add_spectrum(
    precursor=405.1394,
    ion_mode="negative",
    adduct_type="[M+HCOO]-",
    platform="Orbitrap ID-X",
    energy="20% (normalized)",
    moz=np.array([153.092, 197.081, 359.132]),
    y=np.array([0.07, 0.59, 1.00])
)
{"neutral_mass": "360.1420", "precursor_ion": "C17H25O11-", "fragments": "359.132 C16H23O9-, 197.081 C10H13O4-, 153.092 C9H13O2-", "neutral_losses": "CH2O2 (formic acid from the adduct) to 359.132", "formula": "C16H24O9", "rdbe": "5", "class": "Terpene glycosides", "np_class": "Terpenoids; Monoterpenoids", "groups": "carboxylic acid; alcohol; glycoside", "smiles": "CC1CCC2C(C(=O)O)=COC(OC3OC(CO)C(O)C(O)C3O)C12"}
